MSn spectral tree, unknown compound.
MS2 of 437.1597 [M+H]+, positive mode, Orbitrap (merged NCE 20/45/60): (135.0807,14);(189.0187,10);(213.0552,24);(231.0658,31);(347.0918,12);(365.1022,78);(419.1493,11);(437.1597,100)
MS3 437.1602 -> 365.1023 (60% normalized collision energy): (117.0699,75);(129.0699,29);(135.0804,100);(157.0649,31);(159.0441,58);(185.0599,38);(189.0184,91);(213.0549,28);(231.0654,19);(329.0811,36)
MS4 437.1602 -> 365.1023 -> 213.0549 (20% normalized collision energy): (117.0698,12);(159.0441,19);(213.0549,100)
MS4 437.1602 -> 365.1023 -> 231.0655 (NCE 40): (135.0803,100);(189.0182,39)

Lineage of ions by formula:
C25H25O7+ -(C4H8O)-> C21H17O6+ -(C8H8O3)-> C13H9O3+
C25H25O7+ -(C4H8O)-> C21H17O6+ -(C8H6O2)-> C13H11O4+
FORMULA	C25H24O7
CLASS	Phenylpropanoids and polyketides > Isoflavonoids > Isoflavans
SMILES	CC(C)=CCc1c2c(c(O)c3c1OC1Oc4cc(O)ccc4C1(O)C3=O)C=CC(C)(C)O2
NAME	Erysenegalensein J
REPORTED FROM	Erythrina senegalensis
